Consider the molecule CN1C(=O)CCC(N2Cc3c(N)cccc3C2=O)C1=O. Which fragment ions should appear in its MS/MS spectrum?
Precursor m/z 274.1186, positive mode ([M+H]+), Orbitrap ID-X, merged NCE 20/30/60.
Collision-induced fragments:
98.0597,100
149.0707,48
187.0864,16
70.0648,9
274.1188,8
106.0647,5
159.0913,4
42.0337,2
246.1239,2
